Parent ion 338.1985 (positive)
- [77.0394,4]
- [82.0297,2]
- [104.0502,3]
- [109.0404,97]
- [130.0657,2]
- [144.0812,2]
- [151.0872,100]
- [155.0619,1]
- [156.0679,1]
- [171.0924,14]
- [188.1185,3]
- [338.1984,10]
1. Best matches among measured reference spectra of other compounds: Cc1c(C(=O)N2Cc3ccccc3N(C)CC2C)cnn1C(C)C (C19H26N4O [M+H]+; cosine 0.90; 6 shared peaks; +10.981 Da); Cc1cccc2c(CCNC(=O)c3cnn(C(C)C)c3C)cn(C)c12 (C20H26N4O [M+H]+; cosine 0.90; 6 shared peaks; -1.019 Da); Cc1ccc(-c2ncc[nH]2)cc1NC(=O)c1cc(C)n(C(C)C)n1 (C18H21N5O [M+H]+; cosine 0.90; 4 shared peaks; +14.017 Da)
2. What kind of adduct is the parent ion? [M+H]+
3. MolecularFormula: C19H23N5O
4. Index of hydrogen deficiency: 11
5. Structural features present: amide; benzene ring; pyrazole
6. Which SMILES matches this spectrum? Cc1c(C(=O)NCCc2cnn(-c3ccccc3)c2)cnn1C(C)C
7. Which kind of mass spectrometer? Bruker timsTOF Pro 2
8. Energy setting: 20/40/60 eV combined
9. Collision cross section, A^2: 185.9
